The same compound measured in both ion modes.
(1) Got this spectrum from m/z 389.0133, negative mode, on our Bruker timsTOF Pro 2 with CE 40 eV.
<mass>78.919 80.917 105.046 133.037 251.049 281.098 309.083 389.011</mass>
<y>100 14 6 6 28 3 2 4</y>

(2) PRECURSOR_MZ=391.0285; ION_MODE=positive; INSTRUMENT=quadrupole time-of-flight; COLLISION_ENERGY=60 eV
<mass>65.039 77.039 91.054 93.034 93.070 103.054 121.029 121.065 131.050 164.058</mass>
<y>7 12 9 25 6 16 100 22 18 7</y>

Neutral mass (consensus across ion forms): 390.0206 from 389.0133 as [M-H]-; 390.0212 from 391.0285 as [M+H]+
formula	C17H15BrN2O4
fragments	from the [M-H]- precursor, 78.919 Br-
smiles	CCOc1ccccc1C(=O)Nc1cc2c(cc1Br)NC(=O)CO2
